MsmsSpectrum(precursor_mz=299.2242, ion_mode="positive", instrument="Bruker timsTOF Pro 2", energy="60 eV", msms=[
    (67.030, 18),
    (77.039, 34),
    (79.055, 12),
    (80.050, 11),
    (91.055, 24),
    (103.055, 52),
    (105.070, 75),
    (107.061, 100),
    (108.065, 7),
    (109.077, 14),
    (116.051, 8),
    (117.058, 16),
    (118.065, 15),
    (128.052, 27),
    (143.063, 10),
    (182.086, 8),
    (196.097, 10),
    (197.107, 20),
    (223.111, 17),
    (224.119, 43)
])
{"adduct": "[M+H]+", "precursor_ion": "C18H27N4+", "fragments": "224.119 C14H14N3+; 223.111 C14H13N3+; 197.107 C13H13N2+; 107.061 C6H7N2+; 105.070 C8H9+; 103.055 C8H7+; 91.055 C7H7+; 77.039 C6H5+", "formula": "C18H26N4", "rdbe": "8", "groups": "tertiary amine, aniline nitrogen, benzene ring, pyrimidine", "smiles": "Cc1cc(C)nc(NCc2ccccc2CN(C)C(C)C)n1", "name": "4,6-dimethyl-N-[(2-{[methyl(propan-2-yl)amino]methyl}phenyl)methyl]pyrimidin-2-amine"}
